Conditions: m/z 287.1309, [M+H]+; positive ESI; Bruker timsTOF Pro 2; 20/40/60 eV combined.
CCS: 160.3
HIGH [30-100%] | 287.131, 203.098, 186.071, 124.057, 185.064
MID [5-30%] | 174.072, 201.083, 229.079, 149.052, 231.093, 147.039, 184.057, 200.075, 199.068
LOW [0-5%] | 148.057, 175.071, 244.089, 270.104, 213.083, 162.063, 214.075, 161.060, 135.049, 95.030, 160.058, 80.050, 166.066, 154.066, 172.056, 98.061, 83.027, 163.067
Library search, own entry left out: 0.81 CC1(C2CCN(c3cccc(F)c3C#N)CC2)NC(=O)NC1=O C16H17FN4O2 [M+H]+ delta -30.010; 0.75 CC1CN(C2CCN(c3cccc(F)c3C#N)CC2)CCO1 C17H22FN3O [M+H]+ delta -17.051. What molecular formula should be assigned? C15H15FN4O. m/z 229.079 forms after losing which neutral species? C2H6N2. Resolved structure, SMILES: Cc1noc(C2CCN(c3cccc(F)c3C#N)CC2)n1.
